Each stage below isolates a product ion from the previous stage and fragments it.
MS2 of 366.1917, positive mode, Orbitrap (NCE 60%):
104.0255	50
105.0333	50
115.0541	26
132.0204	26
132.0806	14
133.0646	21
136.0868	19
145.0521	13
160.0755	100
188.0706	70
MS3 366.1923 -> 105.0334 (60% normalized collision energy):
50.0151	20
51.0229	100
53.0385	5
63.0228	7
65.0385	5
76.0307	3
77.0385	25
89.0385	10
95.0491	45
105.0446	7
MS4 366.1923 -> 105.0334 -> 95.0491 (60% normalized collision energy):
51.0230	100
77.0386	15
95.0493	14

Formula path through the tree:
C20H24N5O2+ -(C13H19N5O)-> C7H5O+
How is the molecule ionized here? [M+H]+. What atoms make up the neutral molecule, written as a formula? C20H23N5O2. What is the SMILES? O=C(NC1CC1)c1ccc(C(=O)N2CCCN(c3cccnn3)CC2)cc1.
